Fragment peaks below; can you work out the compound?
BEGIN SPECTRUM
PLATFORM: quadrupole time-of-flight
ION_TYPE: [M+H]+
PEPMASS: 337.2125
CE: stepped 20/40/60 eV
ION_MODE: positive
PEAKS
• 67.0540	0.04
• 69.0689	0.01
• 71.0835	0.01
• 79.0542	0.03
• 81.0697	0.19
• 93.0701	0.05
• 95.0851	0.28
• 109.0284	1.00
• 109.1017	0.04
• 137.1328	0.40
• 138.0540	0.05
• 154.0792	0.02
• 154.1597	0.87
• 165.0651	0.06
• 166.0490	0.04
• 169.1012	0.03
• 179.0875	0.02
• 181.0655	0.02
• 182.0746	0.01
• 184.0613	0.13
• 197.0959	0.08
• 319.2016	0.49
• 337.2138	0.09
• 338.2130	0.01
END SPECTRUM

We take [M+H]+, so the intact neutral weighs 337.2125 - 1.0073 = 336.2052 Da.
Of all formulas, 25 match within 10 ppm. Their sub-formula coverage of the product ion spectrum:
C18H28N2O4 +0.9 ppm, 95%
C16H25FN6O -6.4 ppm, 93%
C14H24N8O2 +8.9 ppm, 93%
We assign C18H28N2O4, which fits the MS/MS peaks best (+0.9 ppm; RDBE = 6).
Sub-formulas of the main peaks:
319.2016 C18H27N2O3+, loss of water (H2O)
165.0651 C8H9N2O2+, loss of C10H20O2
154.1597 C10H20N+, loss of C8H9NO4
137.1328 C10H17+, loss of C8H12N2O4
109.0284 C6H5O2+, loss of C12H24N2O2
95.0851 C7H11+, loss of C11H18N2O4
81.0697 C6H9+, loss of C12H20N2O4
Suggested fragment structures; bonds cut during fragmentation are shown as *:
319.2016 *CC1(NC(=O)CNC(=O)c2ccoc2C)CC(C)CC(C)(C)C1
154.1597 *CC1(N*)CC(C)CC(C)(C)C1
137.1328 *CC1(*)CC(C)CC(C)(C)C1
109.0284 *C(=O)c1ccoc1C
Formula C18H28N2O4 - structure Cc1occc1C(=O)NCC(=O)NC1(CO)CC(C)CC(C)(C)C1.
